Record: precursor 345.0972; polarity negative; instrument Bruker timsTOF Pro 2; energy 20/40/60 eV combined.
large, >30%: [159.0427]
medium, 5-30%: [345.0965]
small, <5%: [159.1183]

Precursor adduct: [M-H]-
Based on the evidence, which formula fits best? C17H13F3N4O
Best-matching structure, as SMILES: n1(-c2cccc(NC(=O)Cc3ccccc3C(F)(F)F)c2)cnnc1
